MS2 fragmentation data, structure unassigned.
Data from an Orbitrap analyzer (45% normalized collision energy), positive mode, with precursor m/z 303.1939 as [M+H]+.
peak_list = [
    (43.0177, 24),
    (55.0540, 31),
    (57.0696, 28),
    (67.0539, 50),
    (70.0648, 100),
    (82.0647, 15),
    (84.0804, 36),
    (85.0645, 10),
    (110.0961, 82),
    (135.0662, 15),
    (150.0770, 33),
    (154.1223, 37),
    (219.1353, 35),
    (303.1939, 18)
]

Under [M+H]+, neutral M equals 303.1939 - 1.0073 = 302.1866 Da.
Considering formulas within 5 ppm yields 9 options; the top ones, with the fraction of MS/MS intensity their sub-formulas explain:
C12H23FN6O2 -0.1 ppm, 83%
C13H27N4O2P -1.8 ppm, 83%
C14H27ClN4O -2.4 ppm, 83%
C15H22N6O +3.7 ppm, 100%
Note: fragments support C15H22N6O best. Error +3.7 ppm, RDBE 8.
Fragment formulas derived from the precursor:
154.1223 C9H16NO+, loss of C6H7N5
110.0961 C7H12N+, loss of C8H11N5O
84.0804 C5H10N+, loss of C10H13N5O
70.0648 C4H8N+, loss of C11H15N5O; pyrrolinium (proline/pyrrolidine immonium)
67.0539 C5H7+, loss of C10H16N6O
The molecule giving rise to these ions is Cc1cc(NC2CCN(C3CCOCC3)C2)n2ncnc2n1 (C15H22N6O).
